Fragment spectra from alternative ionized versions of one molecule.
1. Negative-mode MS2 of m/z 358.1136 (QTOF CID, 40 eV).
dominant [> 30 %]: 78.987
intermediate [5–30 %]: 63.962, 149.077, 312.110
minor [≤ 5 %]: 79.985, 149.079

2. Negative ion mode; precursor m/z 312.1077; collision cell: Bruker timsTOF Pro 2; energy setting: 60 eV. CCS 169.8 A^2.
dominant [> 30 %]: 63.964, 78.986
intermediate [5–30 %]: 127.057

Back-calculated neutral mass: 313.1154 from 358.1136 as [M+HCOO]-, 313.1150 from 312.1077 as [M-H]-.
- Composition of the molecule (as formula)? C15H20FNO3S
- Note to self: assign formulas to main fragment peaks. from the [M-H]- precursor, 78.986 CH3O2S-, 63.964 O2S-
- Elucidated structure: c1(F)ccc(C2(C(=O)NCCCS(C)(=O)=O)CCC2)cc1
